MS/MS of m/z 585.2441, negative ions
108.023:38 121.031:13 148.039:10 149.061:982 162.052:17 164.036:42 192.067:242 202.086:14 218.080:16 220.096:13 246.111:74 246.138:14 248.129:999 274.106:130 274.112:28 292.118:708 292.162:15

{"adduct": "[2M-H]-", "formula": "C15H19NO5", "precursor_ion": "C30H37N2O10-", "fragments": "292.118 C15H18NO5-, 248.129 C14H18NO3-, 149.061 C9H9O2-", "smiles": "CC(CNC(=O)c1ccc2c(c1)OCCCO2)CC(=O)O", "instrument": "Bruker timsTOF Pro 2", "collision_energy": "60 eV", "ccs": "227.1"}
